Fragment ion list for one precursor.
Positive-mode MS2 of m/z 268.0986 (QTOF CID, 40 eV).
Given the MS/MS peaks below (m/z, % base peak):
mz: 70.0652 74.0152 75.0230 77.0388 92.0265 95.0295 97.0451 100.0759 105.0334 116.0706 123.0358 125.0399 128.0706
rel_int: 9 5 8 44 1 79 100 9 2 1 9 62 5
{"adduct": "[M+H]+", "formula": "C13H14FNO4", "smiles": "O=C(O)CN(C(=O)COc1ccccc1F)C1CC1"}
